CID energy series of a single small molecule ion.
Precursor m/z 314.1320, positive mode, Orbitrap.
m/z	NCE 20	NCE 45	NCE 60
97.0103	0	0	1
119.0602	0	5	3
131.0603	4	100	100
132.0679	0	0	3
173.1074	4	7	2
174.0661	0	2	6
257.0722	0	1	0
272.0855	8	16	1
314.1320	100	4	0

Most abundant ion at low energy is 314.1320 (C17H20N3OS+); at high energy it is 131.0603 (C8H7N2+).
What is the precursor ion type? [M+H]+. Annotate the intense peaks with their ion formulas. 272.0855 C14H14N3OS+; 131.0603 C8H7N2+. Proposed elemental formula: C17H19N3OS. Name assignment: N-{[1-(PROPAN-2-YL)-1H-1,3-BENZODIAZOL-5-YL]METHYL}-2-(THIOPHEN-3-YL)ACETAMIDE. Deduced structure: CC(C)n1cnc2cc(CNC(=O)Cc3ccsc3)ccc21.
